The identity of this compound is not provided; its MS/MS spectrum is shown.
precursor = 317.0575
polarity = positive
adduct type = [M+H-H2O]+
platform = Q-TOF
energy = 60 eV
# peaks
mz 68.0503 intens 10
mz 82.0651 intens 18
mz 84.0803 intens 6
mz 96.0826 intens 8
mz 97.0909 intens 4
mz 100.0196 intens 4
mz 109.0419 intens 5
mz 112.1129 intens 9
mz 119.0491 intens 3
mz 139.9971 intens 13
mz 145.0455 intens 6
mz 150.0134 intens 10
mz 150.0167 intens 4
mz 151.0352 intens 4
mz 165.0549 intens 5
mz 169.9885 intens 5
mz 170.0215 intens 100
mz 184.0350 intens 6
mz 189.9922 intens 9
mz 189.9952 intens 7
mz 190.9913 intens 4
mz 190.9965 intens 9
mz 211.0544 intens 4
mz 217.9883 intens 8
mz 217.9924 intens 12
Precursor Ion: C13H12F3N2O2S+
Fragments: 170.0215 C8H3F3N+, 150.0134 C8H2F2N+, 82.0651 C5H8N+
Formula: C13H13F3N2O3S
Groups: alcohol; nitrile; sulfonamide; benzene ring; trifluoromethyl
Smiles: CN(C1(CO)CC1)S(=O)(=O)c1ccc(C(F)(F)F)cc1C#N
Name: 2-cyano-N-[1-(hydroxymethyl)cyclopropyl]-N-methyl-4-(trifluoromethyl)benzene-1-sulfonamide
